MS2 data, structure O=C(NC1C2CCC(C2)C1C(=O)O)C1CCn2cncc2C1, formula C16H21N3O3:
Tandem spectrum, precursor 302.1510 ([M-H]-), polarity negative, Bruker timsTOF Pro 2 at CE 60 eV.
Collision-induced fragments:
mz: 66.037 67.030 80.037 80.040 84.046 117.044 121.079 146.069 146.071 147.057 154.087 164.083
RA: 10 9 18 38 100 11 28 11 17 7 72 5
ion: [C4H4N-] [C3H3N2-] - [C4H4N2-] [C4H6NO-] - [C7H9N2-] - - [C8H7N2O-] [C8H12NO2-] [C8H10N3O-]
